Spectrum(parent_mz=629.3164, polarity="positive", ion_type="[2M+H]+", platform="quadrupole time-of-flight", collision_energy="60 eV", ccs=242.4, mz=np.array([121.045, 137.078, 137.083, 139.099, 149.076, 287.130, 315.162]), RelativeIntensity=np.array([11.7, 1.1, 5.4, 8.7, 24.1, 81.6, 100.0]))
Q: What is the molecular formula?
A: C17H19FN4O
Q: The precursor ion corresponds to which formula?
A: C34H39F2N8O2+
Q: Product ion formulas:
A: 287.130 C15H16FN4O+, 149.076 C10H10F+
Q: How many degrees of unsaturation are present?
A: 10
Q: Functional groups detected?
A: amide; benzene ring; aryl fluoride
Q: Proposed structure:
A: Cc1nnc2n1CCN(C(=O)C1(c3ccc(F)cc3)CCC1)C2
